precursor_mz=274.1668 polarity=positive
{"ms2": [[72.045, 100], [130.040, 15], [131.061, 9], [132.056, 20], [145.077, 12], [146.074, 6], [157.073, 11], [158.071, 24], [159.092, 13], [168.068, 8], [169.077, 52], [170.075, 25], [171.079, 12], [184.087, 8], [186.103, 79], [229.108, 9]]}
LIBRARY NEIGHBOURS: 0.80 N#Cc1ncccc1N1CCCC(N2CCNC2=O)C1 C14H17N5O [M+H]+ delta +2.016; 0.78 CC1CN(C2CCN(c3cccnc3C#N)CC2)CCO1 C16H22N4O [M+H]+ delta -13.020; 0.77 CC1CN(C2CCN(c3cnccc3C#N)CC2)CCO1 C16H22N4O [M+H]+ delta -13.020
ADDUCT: [M+H]+
CANDIDATE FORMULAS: C14H19N5O (+2.1 ppm), C14H27NS2 (+3.8 ppm), C13H24ClN3O (-4.6 ppm); 9 CHNOPSFCl formulas within 10 ppm
FORMULA: C14H19N5O
FRAGMENTS: 186.103 C11H12N3+, 169.077 C11H9N2+, 159.092 C10H11N2+, 158.071 C9H8N3+, 145.077 C9H9N2+, 132.056 C7H6N3+, 130.040 C7H4N3+, 72.045 C3H6NO+
SMILES: CN(C)C(=O)NC1CCCN(c2cccnc2C#N)C1
INSTRUMENT: Bruker timsTOF Pro 2
COLLISION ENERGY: 40 eV
CCS: 161.5
